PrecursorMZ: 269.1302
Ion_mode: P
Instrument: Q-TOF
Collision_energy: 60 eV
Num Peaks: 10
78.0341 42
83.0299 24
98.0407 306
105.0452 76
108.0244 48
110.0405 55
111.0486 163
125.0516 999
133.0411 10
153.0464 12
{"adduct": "[M+H]+", "formula": "C13H17FN2O3", "smiles": "CCC(C)C(=O)Nc1ccc(NC(=O)OC)c(F)c1"}
